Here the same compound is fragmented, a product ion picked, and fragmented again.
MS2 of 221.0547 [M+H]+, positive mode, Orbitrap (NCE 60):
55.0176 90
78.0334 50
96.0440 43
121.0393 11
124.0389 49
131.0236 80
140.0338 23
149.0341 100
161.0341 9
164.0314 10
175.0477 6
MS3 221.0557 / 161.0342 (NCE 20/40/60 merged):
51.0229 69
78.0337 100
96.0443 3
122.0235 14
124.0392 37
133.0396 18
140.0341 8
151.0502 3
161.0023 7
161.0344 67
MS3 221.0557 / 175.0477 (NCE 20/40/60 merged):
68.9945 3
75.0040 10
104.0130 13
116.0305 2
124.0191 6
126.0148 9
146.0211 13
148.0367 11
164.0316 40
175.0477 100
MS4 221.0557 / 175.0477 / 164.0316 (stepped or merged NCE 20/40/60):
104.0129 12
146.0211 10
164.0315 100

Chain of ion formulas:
C10H9N2O4+, minus C2H4O2 gives C8H5N2O2+
Assigned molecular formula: C10H8N2O4
Translate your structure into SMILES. N1(CCC(=O)O)C(=O)c2cccnc2C1=O
